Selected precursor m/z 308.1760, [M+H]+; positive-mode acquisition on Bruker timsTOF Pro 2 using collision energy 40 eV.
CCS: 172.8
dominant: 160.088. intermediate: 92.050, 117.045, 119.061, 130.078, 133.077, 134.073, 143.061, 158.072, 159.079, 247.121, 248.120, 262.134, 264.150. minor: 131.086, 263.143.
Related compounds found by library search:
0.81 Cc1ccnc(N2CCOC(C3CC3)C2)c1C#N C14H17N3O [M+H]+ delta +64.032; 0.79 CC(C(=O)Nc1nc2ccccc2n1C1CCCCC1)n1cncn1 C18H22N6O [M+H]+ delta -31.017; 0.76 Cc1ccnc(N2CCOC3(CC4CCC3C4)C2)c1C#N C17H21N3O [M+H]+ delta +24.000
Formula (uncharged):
C19H21N3O
Which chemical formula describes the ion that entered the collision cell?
C19H22N3O+
Which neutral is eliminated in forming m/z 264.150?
C2H4O
Proposed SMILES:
Cc1ccc(C2CN(c3nc(C)ccc3C#N)CCO2)c(C)c1
